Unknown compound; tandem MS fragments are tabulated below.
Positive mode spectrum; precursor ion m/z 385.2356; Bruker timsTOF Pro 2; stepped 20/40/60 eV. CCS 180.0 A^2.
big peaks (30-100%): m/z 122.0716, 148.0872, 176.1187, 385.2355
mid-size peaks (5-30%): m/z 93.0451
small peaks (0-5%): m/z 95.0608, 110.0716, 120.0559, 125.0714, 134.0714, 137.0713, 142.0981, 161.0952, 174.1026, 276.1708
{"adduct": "[M+H]+", "neutral_mass": "384.2274", "precursor_ion": "C20H29N6O2+", "fragments": "176.1187 C10H14N3+; 148.0872 C8H10N3+; 122.0716 C6H8N3+", "formula": "C20H28N6O2", "rdbe": "10", "groups": "amide, aniline nitrogen, urea, piperidine, pyrimidine", "smiles": "Cc1cnc(N2CCC(N3C(=O)NC4CN(C(=O)C5CC5)CCC43)CC2)nc1"}
